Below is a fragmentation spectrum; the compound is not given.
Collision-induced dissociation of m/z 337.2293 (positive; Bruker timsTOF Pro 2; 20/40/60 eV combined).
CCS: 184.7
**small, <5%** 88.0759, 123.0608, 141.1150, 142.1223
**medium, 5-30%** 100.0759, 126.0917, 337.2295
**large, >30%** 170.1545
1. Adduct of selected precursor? [M+H]+
2. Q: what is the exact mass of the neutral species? 336.2213
3. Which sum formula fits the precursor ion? C19H30FN2O2+
4. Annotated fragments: 170.1545 C10H20NO+, 141.1150 C8H15NO+, 126.0917 C7H12NO+, 100.0759 C5H10NO+
5. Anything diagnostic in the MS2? 100.0759 = methylene-morpholinium
6. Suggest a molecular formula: C19H29FN2O2
7. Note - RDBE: 6
8. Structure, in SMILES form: CCC(CC)C(C(=O)NCc1ccc(F)c(C)c1)N1CCOCC1
9. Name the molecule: 3-ethyl-N-[(4-fluoro-3-methylphenyl)methyl]-2-(morpholin-4-yl)pentanamide
